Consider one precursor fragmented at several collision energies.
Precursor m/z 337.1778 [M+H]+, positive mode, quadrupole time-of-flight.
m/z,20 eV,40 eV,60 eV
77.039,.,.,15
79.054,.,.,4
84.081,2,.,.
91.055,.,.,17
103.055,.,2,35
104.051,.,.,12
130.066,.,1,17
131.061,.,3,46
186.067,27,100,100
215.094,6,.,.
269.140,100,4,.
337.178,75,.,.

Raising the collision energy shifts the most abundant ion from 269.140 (C15H17N4O+) to 186.067 (C10H8N3O+).
Question: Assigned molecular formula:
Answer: C18H20N6O
Question: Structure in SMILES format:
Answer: Cc1cccc(-n2ncc(C(=O)N3CCCC(n4cccn4)C3)n2)c1
